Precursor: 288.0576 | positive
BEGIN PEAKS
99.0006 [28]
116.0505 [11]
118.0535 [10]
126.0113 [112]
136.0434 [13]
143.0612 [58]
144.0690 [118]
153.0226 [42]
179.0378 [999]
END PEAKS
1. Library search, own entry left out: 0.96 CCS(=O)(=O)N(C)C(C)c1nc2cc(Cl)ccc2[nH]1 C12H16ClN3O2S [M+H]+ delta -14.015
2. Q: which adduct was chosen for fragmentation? [M+H]+
3. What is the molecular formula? C11H14ClN3O2S
4. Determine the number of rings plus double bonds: 6
5. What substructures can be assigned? sulfonamide, benzene ring, imidazole, aryl chloride
6. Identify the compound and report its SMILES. CC(c1nc2cc(Cl)ccc2[nH]1)N(C)S(C)(=O)=O
7. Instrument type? Bruker timsTOF Pro 2
8. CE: 40 eV
9. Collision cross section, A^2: 162.6
